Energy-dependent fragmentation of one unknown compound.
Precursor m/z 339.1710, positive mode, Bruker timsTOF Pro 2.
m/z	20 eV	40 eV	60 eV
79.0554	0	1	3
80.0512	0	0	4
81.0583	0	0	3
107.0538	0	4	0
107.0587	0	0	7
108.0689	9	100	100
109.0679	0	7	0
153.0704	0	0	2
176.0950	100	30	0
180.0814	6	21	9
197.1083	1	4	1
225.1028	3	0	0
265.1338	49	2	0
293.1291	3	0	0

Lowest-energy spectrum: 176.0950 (C10H12N2O+) on top. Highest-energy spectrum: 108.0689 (C6H8N2+) on top.
1. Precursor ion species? [M+H]+
2. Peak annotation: 265.1338 C17H17N2O+; 180.0814 C13H10N+; 176.0950 C10H12N2O+; 108.0689 C6H8N2+
3. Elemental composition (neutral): C20H22N2O3
4. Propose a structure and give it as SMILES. CCOC(=O)C(Nc1ccc(NC(=O)C2CC2)cc1)c1ccccc1
